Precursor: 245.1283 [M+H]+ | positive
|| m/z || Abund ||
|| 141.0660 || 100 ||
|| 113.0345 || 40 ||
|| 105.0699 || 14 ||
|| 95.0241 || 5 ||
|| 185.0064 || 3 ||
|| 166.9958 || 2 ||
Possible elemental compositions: C14H16N2O2 (-0.6 ppm), C6H18ClFN6O (-1.8 ppm), C9H17ClN6 (+2.9 ppm), C7H16N8S (-3.4 ppm), C9H16F4N2O (+4.7 ppm); 7 CHNOPSFCl formulas within 5 ppm. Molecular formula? C14H16N2O2. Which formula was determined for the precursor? C14H17N2O2+. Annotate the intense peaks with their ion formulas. 141.0660 C6H9N2O2+, 113.0345 C4H5N2O2+, 105.0699 C8H9+. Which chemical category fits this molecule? Imidazoles. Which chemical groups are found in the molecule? ester; benzene ring; imidazole. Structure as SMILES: CCOC(=O)c1cncn1C(C)c1ccccc1. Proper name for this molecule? Etomidate. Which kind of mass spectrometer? Orbitrap ID-X. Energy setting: NCE 20%.
